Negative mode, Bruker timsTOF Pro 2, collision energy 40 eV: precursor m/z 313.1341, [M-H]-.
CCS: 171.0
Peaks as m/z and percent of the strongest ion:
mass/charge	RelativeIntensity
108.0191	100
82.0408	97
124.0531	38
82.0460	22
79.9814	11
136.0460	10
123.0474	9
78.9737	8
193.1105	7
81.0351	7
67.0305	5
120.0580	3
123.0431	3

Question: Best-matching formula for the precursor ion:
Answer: C13H21N4O3S-
Question: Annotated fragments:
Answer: 193.1105 C9H13N4O-, 124.0531 C5H6N3O-, 123.0474 C4H11O2S-, 108.0191 C4H2N3O-, 82.0408 C3H4N3-, 79.9814 H2NO2S-, 78.9737 HNO2S-, 67.0305 C3H3N2-
Question: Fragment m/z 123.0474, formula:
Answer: C4H11O2S-
Question: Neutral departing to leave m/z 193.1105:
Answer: C4H8O2S
Question: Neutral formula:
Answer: C13H22N4O3S
Question: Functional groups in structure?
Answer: amide, sulfonamide, pyrrolidine, pyrazole
Question: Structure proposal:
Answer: CCCCS(=O)(=O)N1CCC(n2ccc(NC(C)=O)n2)C1
